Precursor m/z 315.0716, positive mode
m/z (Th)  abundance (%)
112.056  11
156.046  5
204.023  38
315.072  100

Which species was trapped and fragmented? [M+H]+
Candidate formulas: C15H11FN4OS (+1.8 ppm), C13H18Cl2F2O2 (-2.8 ppm), C8H15ClN4O7 (+4.4 ppm); 32 CHNOPSFCl formulas within 5 ppm
So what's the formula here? C15H11FN4OS
Top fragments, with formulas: 204.023 C9H6N3OS+, 112.056 C6H7FN+
Determine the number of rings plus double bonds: 12
Assigned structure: Cc1cnc(C(=O)Nc2nc(-c3ccccn3)cs2)c(F)c1
Instrument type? Orbitrap ID-X
Collision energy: NCE 20%
